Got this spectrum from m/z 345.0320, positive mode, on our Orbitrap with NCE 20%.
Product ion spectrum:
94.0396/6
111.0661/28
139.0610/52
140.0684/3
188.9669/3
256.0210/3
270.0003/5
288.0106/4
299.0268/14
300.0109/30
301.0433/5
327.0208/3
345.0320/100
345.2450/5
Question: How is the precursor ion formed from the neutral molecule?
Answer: [M+H]+
Question: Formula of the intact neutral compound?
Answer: C11H12N4O5S2
Question: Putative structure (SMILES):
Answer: Cc1cc(S(=O)(=O)Nc2cnn(CC(N)=O)c2)sc1C(=O)O
